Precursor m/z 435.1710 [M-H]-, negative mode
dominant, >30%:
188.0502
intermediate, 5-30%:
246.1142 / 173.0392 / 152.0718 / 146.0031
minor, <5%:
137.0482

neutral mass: 436.1780
candidate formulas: C20H34ClO6P (+0.3 ppm), C20H28N4O5S (+0.5 ppm), C19H32O9S (+3.6 ppm); 95 CHNOPSFCl formulas within 5 ppm
formula: C20H28N4O5S
fragments: 246.1142 C14H16NO3-; 188.0502 C6H10N3O2S-; 173.0392 C6H9N2O2S-; 152.0718 C8H10NO2-; 146.0031 C3H4N3O2S-
smiles: COc1cc(NC(=O)C2CCN(S(=O)(=O)c3cn(C(C)C)cn3)CC2)cc(OC)c1
name: N-(3,5-DIMETHOXYPHENYL)-1-{[1-(PROPAN-2-YL)-1H-IMIDAZOL-4-YL]SULFONYL}PIPERIDINE-4-CARBOXAMIDE
instrument: Orbitrap ID-X
collision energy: 45% (normalized)
